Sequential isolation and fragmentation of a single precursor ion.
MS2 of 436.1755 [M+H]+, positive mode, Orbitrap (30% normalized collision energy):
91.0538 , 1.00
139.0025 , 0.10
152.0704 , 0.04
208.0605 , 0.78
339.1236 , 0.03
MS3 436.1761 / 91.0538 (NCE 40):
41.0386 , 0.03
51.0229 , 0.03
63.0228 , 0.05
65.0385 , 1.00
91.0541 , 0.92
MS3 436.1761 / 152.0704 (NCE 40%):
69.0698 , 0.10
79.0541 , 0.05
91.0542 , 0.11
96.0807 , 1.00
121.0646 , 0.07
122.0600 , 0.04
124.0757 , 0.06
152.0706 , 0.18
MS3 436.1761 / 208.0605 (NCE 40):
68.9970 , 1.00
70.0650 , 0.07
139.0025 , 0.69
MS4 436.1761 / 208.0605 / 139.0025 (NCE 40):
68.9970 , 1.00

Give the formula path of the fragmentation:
C25H26NO6+, minus C18H19NO6 gives C7H7+
C25H26NO6+, minus C17H16O4 gives C8H10NO2+
C25H26NO6+, minus C15H16O2 gives C10H10NO4+, minus C4H7N gives C6H3O4+
- Chemical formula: C25H25NO6
- Any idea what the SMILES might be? COc1ccc(C2CCCN2C(=O)c2cc(=O)c(OCc3ccccc3)co2)c(OC)c1
